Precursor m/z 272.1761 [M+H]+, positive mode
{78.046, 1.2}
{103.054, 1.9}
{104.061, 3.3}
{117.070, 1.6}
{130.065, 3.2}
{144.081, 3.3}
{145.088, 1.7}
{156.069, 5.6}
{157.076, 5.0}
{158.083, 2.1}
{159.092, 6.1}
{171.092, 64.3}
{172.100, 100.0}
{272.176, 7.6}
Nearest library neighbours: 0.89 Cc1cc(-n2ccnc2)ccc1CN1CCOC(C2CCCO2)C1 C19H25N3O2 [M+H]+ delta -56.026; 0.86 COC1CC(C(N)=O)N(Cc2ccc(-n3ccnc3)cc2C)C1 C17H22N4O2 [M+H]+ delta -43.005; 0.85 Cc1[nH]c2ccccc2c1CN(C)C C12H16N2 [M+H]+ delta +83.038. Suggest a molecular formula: C16H21N3O. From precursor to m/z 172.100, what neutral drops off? C5H10NO. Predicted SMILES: Cc1cc(-n2ccnc2)ccc1CN1CCOC(C)C1. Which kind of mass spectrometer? Bruker timsTOF Pro 2. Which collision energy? 40 eV. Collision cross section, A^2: 174.9.
